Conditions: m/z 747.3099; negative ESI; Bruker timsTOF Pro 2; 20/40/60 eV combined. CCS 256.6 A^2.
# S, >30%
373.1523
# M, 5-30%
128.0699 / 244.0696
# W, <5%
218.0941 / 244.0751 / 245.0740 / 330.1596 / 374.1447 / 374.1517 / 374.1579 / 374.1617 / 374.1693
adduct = [2M-H]-
formula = C18H22N4O5
precursor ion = C36H43N8O10-
fragments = 373.1523 C18H21N4O5-
smiles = CN(CC(=O)N1CCC(C(=O)O)CC1)C(=O)c1ccc2[nH]c(=O)n(C)c2c1
